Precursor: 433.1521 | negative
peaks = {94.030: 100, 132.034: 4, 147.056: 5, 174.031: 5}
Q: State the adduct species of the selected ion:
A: [M+HCOO]-
Q: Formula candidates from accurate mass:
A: C22H20N4O3 (+0.9 ppm), C18H25FO8 (+1.4 ppm), C14H30ClN2O6P (+2.3 ppm), C16H21N8O2P (+3.6 ppm); 114 CHNOPSFCl formulas within 10 ppm
Q: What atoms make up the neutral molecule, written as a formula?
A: C22H20N4O3
Q: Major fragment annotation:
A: 174.031 C8H4N3O2-; 147.056 C8H7N2O-; 132.034 C7H4N2O-; 94.030 C5H4NO-
Q: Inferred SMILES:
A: Cn1cc(C(=O)NCc2ccc(Cn3ccccc3=O)cc2)c(-c2ccoc2)n1
Q: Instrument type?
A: Bruker timsTOF Pro 2
Q: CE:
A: 60 eV
Q: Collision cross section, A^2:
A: 210.5
